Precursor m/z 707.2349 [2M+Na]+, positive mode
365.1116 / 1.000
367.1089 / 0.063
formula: C16H20F2N2O2S
instrument: Bruker timsTOF Pro 2
collision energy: 40 eV
ccs: 255.9
